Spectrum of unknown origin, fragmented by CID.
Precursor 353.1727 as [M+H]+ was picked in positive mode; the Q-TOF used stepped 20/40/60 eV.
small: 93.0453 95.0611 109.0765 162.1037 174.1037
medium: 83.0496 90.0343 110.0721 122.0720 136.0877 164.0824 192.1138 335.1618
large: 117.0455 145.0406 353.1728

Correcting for [M+H]+, the parent compound comes out at 353.1727 - 1.0073 = 352.1654 Da.
Accurate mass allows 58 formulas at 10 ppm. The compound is C18H20N6O2 (+1.8 ppm, 12 rings plus double bonds).
Working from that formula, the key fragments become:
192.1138 C10H14N3O+, loss of C8H7N3O
164.0824 C8H10N3O+, loss of C10H11N3O
145.0406 C8H5N2O+, loss of C10H16N4O
122.0720 C6H8N3+, loss of C12H13N3O2
117.0455 C7H5N2+, loss of C11H16N4O2
110.0721 C5H8N3+, loss of C13H13N3O2
90.0343 C6H4N+, loss of C12H17N5O2
Annotation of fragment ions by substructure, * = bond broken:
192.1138 *C1CCOCC1Nc1ccnc(C)n1
164.0824 *COCC(*)Nc1ccnc(C)n1
145.0406 *C(=O)c1ccn2cncc2c1
122.0720 *C(*)Nc1ccnc(C)n1
Output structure C1(Nc2ccnc(C)n2)COCCC1NC(=O)c1ccn2cncc2c1, formula C18H20N6O2.
